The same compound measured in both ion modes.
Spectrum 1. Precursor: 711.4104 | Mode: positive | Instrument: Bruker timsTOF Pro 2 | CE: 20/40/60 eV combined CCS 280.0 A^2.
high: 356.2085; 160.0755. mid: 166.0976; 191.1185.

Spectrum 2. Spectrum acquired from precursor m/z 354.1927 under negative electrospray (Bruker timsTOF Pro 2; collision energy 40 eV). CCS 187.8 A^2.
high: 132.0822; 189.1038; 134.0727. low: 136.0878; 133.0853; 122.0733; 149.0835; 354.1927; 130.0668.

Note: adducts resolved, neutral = 355.2016 from 711.4104 as [2M+H]+, 355.2000 from 354.1927 as [M-H]-.
{"formula": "C19H25N5O2", "fragments": "from the [M-H]- precursor, 189.1038 C11H13N2O-, 136.0878 C7H10N3-, 134.0727 C7H8N3-, 132.0822 C9H10N-", "smiles": "Cc1n[nH]c(C2CCOC2CN(C)C(=O)c2ccc(C3CC3)nc2C)n1"}
